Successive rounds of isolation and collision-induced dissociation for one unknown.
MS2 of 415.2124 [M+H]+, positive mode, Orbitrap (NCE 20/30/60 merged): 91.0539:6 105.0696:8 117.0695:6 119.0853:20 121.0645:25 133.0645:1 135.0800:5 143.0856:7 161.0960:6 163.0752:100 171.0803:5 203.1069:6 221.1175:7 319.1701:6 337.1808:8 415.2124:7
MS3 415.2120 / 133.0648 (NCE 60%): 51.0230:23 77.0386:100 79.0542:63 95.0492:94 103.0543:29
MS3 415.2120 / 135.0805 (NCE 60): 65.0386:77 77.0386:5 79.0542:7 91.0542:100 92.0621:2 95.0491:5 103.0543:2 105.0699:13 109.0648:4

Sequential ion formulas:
C24H31O6+, minus C15H22O5 gives C9H9O+
C24H31O6+, minus C15H20O5 gives C9H11O+
FORMULA	C24H30O6
SMILES	COC(=O)C1CC2=CC(=O)CCC2(C)C23OC2CC2(C)C(CCC24CCC(=O)O4)C13
NAME	Eplerenone
